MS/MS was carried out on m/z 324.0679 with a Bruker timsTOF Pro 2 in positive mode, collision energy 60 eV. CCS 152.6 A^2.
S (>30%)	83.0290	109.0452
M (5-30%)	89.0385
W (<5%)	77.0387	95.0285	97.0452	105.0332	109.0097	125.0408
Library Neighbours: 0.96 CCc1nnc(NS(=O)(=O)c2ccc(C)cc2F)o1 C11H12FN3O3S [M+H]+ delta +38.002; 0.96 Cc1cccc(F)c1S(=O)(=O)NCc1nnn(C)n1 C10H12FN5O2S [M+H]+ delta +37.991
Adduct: [M+H-NH3]+
Candidate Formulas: C13H16F4N2O2S (+0.9 ppm), C15H18Cl2N4O (+4.1 ppm), C12H21ClF4O2S (-4.5 ppm), C13H14ClFN6O2 (+6.2 ppm), C7H17Cl2F3N8 (-9.9 ppm); 99 CHNOPSFCl formulas within 10 ppm
Formula: C13H16F4N2O2S
Fragments: 109.0452 C7H6F+; 89.0385 C7H5+; 77.0387 C6H5+
Diagnostic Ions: 109.0452 = fluorobenzyl; 77.0387 = phenyl
Rdbe: 5
Smiles: Cc1cccc(S(=O)(=O)N2CC(N)CCC2C(F)(F)F)c1F
